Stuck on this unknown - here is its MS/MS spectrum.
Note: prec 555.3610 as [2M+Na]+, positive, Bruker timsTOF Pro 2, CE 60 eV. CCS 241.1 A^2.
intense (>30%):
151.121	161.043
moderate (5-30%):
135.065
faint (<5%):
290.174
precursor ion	C24H44N12NaO2+
formula	C12H22N6O
rdbe	5
smiles	n1cn(C)nc1CNC(=O)NCC1CCCN1CC
